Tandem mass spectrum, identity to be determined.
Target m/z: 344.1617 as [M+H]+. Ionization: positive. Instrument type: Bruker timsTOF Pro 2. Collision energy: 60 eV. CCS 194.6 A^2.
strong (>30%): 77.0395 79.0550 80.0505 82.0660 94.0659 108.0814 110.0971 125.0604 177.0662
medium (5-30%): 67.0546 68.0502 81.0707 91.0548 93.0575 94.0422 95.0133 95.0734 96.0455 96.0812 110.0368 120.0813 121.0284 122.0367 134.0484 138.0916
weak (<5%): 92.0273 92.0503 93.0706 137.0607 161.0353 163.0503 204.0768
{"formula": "C18H21N3O4", "smiles": "COc1ccc(-c2noc(C3CN4CC5CC4(CO3)C5)n2)cc1OC"}
